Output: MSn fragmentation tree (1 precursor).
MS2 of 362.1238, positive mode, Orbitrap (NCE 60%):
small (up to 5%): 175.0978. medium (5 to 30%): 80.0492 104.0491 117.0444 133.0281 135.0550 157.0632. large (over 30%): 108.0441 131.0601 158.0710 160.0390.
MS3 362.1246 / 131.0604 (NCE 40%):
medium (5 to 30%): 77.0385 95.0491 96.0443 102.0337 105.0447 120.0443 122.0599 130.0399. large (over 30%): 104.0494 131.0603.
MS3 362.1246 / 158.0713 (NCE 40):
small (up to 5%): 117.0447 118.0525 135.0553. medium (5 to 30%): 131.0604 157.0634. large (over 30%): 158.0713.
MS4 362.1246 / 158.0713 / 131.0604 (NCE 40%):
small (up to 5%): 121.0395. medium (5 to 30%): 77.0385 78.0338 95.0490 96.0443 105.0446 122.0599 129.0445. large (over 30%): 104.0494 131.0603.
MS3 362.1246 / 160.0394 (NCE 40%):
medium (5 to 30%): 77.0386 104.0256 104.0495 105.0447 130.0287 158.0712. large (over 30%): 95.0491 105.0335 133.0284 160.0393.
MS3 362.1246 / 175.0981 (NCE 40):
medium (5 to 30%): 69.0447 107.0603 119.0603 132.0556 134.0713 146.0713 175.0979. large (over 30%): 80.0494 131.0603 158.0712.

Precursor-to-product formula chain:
C19H16N5O3+, minus C11H9N3O3 gives C8H7N2+
C19H16N5O3+, minus C10H8N2O3 gives C9H8N3+, minus CHN gives C8H7N2+
C19H16N5O3+, minus C10H10N4O gives C9H6NO2+
C19H16N5O3+, minus C10H5NO3 gives C9H11N4+
ADDUCT: [M+H]+
FORMULA: C19H15N5O3
SMILES: O=C(CN1C(=O)c2ccccc2C1=O)NCc1cccnc1-n1ccnc1
